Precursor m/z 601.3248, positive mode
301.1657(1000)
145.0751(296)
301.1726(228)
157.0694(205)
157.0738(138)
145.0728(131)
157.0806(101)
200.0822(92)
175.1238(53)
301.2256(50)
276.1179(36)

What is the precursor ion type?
[2M+H]+
Which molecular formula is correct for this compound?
C16H20N4O2
What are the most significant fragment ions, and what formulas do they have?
301.1657 C16H21N4O2+, 200.0822 C11H10N3O+, 175.1238 C11H15N2+, 145.0751 C9H9N2+
Please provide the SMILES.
c1cc(-c2ccn[nH]2)ccc1CNC(=O)N1CCOCC1C
What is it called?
3-methyl-N-{[4-(1H-pyrazol-5-yl)phenyl]methyl}morpholine-4-carboxamide
MS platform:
Bruker timsTOF Pro 2
CE:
20/40/60 eV combined
